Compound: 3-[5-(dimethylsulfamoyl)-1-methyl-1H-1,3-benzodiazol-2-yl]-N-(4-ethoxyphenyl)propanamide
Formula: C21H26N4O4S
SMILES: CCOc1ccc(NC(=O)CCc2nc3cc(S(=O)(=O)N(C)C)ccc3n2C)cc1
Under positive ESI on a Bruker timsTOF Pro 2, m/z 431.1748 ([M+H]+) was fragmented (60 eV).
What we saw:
s, above 30% of base peak | 186.080
m, 5-30% | 144.069 [C9H8N2+], 145.077 [C9H9N2+], 146.061 [C9H8NO+], 158.085 [C10H10N2+], 161.072, 174.092 [C11H12NO+], 294.092
CCS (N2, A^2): 215.8
